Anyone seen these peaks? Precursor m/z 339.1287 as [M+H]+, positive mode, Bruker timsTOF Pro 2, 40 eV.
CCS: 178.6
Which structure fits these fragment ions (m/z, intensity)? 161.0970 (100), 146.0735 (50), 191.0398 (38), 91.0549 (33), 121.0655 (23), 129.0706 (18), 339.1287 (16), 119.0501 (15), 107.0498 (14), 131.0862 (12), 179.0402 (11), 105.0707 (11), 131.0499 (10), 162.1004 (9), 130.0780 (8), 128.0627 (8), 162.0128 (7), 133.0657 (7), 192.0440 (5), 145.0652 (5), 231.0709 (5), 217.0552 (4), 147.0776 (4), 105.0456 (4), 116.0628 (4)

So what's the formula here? C18H18N4OS
Candidate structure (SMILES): COc1cccc(C2CCCN2c2nnc(-c3ccccn3)s2)c1
